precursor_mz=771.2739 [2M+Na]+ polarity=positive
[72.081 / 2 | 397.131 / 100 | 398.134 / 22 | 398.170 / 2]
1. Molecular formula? C18H22N4O3S
2. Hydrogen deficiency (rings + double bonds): 10
3. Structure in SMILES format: CN1CCCc2ccc(S(=O)(=O)N3CCc4c(ncn(C)c4=O)C3)cc21
4. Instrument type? Bruker timsTOF Pro 2
5. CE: 20/40/60 eV combined
6. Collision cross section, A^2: 277.8
